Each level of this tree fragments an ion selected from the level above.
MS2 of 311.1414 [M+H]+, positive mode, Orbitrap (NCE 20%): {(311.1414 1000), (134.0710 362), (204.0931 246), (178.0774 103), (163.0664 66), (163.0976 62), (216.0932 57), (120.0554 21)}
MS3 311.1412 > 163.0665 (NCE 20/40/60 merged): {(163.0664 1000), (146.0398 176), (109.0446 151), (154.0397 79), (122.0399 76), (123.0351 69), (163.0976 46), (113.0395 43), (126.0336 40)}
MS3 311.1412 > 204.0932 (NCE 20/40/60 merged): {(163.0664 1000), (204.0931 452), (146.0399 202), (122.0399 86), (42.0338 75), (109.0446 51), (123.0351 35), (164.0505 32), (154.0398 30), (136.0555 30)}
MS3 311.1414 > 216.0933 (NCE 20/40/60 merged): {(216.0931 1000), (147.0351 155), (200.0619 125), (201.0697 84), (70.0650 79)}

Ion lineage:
C16H16FN6+ -(C5H5N3)-> C11H11FN3+
C16H16FN6+ -(C4H5N3)-> C12H11FN3+
FORMULA	C16H15FN6
SMILES	CN(c1ncnc2ccc(F)cc12)C1CN(c2cnccn2)C1
